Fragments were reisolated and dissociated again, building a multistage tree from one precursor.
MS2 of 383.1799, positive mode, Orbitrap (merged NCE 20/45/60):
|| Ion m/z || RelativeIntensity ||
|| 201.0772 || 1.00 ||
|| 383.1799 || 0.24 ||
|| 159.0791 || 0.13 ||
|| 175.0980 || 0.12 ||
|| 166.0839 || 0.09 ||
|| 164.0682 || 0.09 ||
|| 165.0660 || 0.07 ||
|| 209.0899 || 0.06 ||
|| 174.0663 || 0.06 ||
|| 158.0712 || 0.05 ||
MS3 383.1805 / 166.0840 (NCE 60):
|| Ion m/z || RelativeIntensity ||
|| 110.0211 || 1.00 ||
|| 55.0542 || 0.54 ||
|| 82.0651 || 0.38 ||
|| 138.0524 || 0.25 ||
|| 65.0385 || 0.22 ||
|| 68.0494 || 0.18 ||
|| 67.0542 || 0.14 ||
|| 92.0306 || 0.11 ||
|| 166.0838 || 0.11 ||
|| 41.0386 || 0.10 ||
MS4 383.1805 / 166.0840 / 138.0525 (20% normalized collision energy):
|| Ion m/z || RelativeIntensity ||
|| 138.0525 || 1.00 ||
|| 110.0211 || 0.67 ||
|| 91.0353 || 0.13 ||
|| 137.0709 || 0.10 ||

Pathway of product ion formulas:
C17H22F3N6O+, minus C10H11N5O gives C7H11F3N+, minus C2H4 gives C5H7F3N+
What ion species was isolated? [M+H]+
State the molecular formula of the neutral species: C17H21F3N6O
Best-matching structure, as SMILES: O=C(NCc1ccnc(-n2ccnc2)c1)NCC1CCN(CC(F)(F)F)C1
